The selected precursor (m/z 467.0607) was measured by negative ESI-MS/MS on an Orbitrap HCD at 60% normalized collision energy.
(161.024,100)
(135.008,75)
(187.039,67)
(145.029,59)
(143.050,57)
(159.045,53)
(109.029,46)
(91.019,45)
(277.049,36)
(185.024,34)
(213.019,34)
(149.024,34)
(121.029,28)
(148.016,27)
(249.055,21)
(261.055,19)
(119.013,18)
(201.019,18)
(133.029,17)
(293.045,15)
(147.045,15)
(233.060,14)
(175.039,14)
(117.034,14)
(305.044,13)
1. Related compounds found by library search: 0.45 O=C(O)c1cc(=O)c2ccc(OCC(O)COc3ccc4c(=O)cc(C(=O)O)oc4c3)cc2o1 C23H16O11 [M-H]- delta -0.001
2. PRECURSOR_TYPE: [M-H]-
3. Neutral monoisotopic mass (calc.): 468.0693
4. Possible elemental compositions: C11H15F6N8O2PS (-0.2 ppm), C14H22Cl2N8O2S2 (-0.9 ppm), C23H16O11 (-2.7 ppm); 235 CHNOPSFCl formulas within 5 ppm
5. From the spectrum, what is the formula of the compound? C23H16O11
6. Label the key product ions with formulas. 213.019 C12H5O4-, 201.019 C11H5O4-, 187.039 C11H7O3-, 185.024 C11H5O3-, 161.024 C9H5O3-, 159.045 C10H7O2-, 145.029 C9H5O2-, 133.029 C8H5O2-
7. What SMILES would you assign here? O=C(O)c1cc(=O)c2c(OCC(O)COc3cccc4oc(C(=O)O)cc(=O)c34)cccc2o1
8. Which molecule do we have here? cromolyn
